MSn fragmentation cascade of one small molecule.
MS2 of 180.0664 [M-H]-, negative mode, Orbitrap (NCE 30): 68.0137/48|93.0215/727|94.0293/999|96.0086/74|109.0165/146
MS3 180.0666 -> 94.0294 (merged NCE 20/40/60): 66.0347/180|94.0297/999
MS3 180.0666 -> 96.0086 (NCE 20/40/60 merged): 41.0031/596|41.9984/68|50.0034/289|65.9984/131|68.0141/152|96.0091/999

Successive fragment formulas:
C9H10NO3- -(C4H6O2)-> C5H4NO-
- Composition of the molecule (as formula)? C9H11NO3
- Tentative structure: CC(C)Oc1cncc(C(=O)O)c1
- Proper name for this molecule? 5-Isopropoxynicotinic acid
